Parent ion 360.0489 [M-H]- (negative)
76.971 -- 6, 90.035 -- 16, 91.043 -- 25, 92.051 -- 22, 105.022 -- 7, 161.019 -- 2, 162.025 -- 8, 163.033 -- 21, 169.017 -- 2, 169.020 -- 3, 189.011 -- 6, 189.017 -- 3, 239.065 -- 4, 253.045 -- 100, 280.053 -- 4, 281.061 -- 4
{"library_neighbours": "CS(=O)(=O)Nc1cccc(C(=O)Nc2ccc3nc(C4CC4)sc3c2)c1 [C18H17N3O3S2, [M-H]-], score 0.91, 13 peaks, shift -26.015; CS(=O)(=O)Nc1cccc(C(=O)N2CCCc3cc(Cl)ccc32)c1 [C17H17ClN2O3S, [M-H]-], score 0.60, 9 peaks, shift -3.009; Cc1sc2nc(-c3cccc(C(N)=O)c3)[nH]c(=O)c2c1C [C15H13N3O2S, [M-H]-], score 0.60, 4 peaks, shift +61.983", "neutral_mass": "361.0555", "candidate_formulas": "C14H9F2N7OS (+1.2 ppm), C16H15N3O3S2 (+1.9 ppm), C13H16ClF4NO2S (+9.8 ppm); 128 CHNOPSFCl formulas within 10 ppm", "formula": "C16H15N3O3S2", "rdbe": "11", "smiles": "Cc1nc2ccc(NC(=O)c3cccc(NS(C)(=O)=O)c3)cc2s1", "instrument": "Bruker timsTOF Pro 2", "collision_energy": "60 eV", "ccs": "191.6"}
